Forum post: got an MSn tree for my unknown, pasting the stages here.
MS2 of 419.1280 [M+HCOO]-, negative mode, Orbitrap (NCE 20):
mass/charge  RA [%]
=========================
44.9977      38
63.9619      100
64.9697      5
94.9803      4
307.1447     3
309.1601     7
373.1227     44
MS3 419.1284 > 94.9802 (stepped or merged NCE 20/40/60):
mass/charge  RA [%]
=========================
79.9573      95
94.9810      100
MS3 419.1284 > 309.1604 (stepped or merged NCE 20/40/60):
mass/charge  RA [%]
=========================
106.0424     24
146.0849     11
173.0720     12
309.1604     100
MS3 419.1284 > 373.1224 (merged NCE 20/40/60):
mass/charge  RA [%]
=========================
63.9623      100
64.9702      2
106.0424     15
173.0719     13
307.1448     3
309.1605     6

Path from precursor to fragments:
C20H23N2O6S- -(CH2O4S)-> C19H21N2O2-
C20H23N2O6S- -(CH2O2)-> C19H21N2O4S-
formula	C19H22N2O4S
smiles	CCOc1ccc(CC(=O)Nc2ccc(N3CCCS3(=O)=O)cc2)cc1
